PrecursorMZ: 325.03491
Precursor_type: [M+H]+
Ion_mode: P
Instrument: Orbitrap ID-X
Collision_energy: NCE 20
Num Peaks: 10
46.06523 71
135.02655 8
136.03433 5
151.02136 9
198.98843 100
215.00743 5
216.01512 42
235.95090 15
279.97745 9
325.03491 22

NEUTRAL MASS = 324.0272
FORMULA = C10H16N2O4S3
CLASS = Organoheterocyclic compounds > Thiophenes > 2,3,5-trisubstituted thiophenes
SMILES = CCNC1CC(C)S(=O)(=O)c2sc(S(N)(=O)=O)cc21
NAME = dorzolamide
